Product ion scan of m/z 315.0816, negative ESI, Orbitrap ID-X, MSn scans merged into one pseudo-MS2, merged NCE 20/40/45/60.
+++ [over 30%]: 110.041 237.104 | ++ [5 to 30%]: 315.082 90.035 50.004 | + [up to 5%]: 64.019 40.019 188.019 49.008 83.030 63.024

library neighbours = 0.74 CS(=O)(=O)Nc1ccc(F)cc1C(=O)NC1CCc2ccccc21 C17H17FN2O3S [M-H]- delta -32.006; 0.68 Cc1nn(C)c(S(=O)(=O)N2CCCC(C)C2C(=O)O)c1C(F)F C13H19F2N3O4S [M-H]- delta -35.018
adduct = [M-H]-
candidate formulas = C13H17FN2O4S (-1.4 ppm), C11H11F3N6O2 (-2.2 ppm), C13H23ClF2S2 (-2.8 ppm); 32 CHNOPSFCl formulas within 5 ppm
formula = C13H17FN2O4S
fragments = 237.104 C12H14FN2O2-, 110.041 C6H5FN-, 90.035 C6H4N-
groups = amide; aniline nitrogen; sulfonamide; benzene ring; aryl fluoride
smiles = CS(=O)(=O)Nc1ccc(F)cc1C(=O)NC1CCOCC1
